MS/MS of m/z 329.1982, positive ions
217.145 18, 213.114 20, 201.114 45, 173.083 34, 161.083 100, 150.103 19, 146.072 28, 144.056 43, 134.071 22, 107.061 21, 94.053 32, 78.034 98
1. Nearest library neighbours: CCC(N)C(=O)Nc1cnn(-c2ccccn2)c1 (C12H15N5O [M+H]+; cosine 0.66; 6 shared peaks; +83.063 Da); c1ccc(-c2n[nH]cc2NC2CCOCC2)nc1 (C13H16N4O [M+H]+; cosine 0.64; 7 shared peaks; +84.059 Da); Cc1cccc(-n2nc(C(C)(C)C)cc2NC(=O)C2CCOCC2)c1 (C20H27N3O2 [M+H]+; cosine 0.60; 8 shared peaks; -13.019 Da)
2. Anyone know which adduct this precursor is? [M+H]+
3. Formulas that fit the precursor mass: C15H25FN4O3 (-0.4 ppm), C18H24N4O2 (+3.0 ppm), C13H30FN2O4P (-5.5 ppm), C17H28O6 (+7.1 ppm); 28 CHNOPSFCl formulas within 10 ppm
4. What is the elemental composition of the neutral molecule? C18H24N4O2
5. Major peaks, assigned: 201.114 C11H13N4+; 161.083 C8H9N4+; 78.034 C5H4N+
6. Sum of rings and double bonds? 9
7. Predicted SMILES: CC(C)(C)c1cc(NC(=O)COCC2CC2)n(-c2ccccn2)n1
8. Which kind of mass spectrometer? Bruker timsTOF Pro 2
9. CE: 60 eV
10. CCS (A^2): 185.3
